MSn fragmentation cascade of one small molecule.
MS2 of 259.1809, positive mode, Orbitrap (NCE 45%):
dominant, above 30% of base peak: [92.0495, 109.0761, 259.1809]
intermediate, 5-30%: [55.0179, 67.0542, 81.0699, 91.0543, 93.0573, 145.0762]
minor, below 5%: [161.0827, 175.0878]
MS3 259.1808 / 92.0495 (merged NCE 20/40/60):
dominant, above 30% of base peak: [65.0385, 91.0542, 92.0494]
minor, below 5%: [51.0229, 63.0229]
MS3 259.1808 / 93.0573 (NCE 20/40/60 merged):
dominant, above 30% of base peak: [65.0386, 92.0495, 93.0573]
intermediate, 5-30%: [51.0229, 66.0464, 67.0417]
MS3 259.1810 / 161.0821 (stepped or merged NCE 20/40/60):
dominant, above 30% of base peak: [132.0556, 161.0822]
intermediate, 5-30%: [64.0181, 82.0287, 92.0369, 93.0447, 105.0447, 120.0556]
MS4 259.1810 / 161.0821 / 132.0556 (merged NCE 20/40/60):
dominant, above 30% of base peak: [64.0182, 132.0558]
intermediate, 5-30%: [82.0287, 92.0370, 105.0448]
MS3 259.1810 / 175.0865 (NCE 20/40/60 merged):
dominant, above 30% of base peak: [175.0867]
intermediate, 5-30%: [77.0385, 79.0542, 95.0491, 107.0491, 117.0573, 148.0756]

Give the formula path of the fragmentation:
C16H23N2O+, minus C10H17NO gives C6H6N+
C16H23N2O+, minus C10H16NO gives C6H7N+
C16H23N2O+, minus C6H12 gives C10H11N2O+
1. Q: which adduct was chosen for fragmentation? [M+H]+
2. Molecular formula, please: C16H22N2O
3. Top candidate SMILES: O=C(NCc1cccnc1)C1CC1C1CCCCC1
